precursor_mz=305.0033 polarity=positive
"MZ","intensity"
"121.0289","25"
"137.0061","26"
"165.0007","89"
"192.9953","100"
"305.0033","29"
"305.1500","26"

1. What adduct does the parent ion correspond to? [M+H]+
2. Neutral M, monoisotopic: 303.9961
3. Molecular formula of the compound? C15H9ClO3S
4. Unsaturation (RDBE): 11
5. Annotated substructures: benzene ring; aryl chloride
6. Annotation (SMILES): O=c1oc2ccccc2c(O)c1Sc1ccc(Cl)cc1
7. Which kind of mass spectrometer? Orbitrap ID-X
8. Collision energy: merged NCE 20/30/60
